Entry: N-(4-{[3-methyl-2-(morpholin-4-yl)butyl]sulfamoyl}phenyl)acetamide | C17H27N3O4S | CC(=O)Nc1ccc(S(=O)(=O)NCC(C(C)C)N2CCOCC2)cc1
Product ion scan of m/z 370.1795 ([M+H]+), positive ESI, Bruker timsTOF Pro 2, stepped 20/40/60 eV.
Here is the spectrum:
**LARGE (over 30%)** 134.061 [C8H8NO+], 198.023 [C8H8NO3S+], 370.180 [C17H28N3O4S+]
**MEDIUM (5 to 30%)** 65.039 [C5H5+], 88.076 [C4H10NO+], 92.050 [C6H6N+], 93.034 [C6H5O+], 100.076 [C5H10NO+], 108.045 [C6H6NO+], 156.139 [C9H18NO+], 227.049
**SMALL (up to 5%)** 70.066 [C4H8N+], 142.123 [C8H16NO+], 150.056, 156.012 [C6H6NO2S+], 162.067, 200.020
CCS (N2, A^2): 190.7
